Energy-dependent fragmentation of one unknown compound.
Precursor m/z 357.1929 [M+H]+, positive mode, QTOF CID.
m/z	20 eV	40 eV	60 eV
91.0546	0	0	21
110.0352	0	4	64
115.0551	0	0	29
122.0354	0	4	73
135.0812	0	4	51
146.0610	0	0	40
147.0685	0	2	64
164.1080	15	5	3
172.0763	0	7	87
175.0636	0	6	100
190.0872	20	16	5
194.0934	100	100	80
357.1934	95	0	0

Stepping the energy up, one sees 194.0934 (C9H12N3O2+) lose its lead to 175.0636 (C8H7N4O+).
FORMULA: C19H24N4O3
SMILES: C1CN(C(=O)Nc2ccnn2CC2CCOC2)Cc2cc(OC)ccc21
